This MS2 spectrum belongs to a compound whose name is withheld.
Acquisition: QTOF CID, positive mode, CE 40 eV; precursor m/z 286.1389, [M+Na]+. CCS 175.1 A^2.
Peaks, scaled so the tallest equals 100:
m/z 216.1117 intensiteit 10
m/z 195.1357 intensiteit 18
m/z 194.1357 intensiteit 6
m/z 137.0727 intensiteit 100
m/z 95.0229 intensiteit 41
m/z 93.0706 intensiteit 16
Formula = C11H17N7O
Smiles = CC(C)n1ccc(C(=O)NC(C)(C)c2nnn[nH]2)n1
